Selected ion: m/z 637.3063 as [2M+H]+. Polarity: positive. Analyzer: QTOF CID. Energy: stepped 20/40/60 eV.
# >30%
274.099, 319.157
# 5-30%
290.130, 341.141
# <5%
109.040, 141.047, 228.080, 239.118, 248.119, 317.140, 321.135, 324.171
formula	C16H19FN4O2
smiles	CCNC(=O)c1ccc(C)c(NC(=O)c2cnn(CCF)c2)c1
